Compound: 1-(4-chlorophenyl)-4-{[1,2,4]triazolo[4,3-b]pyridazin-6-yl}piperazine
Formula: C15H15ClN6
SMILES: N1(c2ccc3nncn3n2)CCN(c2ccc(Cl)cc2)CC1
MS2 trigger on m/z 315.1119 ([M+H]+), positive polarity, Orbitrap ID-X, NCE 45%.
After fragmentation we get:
Medium (5-30%): 195.0682 [C10H12ClN2+], 166.0417 [C9H9ClN+], 162.0772 [C7H8N5+], 138.0103 [C7H5ClN+]
Tall (30-100%): 315.1118 [C15H16ClN6+], 246.0791, 121.0506 [C5H5N4+], 56.0493 [C3H6N+]
